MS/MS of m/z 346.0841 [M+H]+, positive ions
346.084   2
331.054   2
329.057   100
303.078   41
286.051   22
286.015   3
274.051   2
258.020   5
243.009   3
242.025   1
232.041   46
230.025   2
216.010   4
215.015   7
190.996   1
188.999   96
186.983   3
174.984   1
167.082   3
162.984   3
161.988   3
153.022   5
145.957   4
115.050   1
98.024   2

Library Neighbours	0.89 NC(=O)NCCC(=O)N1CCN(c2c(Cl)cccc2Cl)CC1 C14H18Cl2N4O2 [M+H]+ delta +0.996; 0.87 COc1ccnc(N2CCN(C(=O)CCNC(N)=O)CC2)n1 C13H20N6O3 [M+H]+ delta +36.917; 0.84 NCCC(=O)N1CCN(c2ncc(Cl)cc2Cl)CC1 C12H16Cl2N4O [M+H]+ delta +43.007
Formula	C13H17Cl2N5O2
Fragments	329.057 C13H15Cl2N4O2+, 303.078 C12H17Cl2N4O+, 286.051 C12H14Cl2N3O+, 258.020 C10H10Cl2N3O+, 232.041 C9H12Cl2N3+, 215.015 C9H9Cl2N2+, 188.999 C7H7Cl2N2+, 153.022 C7H6ClN2+
Groups	amide; urea; pyridine; piperazine; aryl chloride
Smiles	NC(=O)NCCC(=O)N1CCN(c2ncc(Cl)cc2Cl)CC1
Name	{3-[4-(3,5-dichloropyridin-2-yl)piperazin-1-yl]-3-oxopropyl}urea
Instrument	Bruker timsTOF Pro 2
Collision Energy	20/40/60 eV combined
Ccs	182.5
